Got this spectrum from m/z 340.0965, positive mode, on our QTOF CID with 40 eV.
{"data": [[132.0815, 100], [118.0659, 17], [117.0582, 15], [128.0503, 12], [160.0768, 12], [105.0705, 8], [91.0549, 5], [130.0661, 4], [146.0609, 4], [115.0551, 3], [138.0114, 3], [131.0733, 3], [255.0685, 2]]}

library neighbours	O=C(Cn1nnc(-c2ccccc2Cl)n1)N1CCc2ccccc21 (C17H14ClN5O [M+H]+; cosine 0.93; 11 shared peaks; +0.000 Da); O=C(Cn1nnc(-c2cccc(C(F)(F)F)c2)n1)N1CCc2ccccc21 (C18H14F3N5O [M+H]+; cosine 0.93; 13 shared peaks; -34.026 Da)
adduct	[M+H]+
formula	C17H14ClN5O
precursor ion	C17H15ClN5O+
fragments	160.0768 C10H10NO+, 132.0815 C9H10N+, 130.0661 C9H8N+, 128.0503 C9H6N+, 118.0659 C8H8N+, 117.0582 C8H7N+, 105.0705 C8H9+, 91.0549 C7H7+
name	2-[5-(3-chlorophenyl)-2H-1,2,3,4-tetrazol-2-yl]-1-(2,3-dihydro-1H-indol-1-yl)ethan-1-one
smiles	n1nn(CC(=O)N2CCc3ccccc32)nc1-c1cccc(Cl)c1
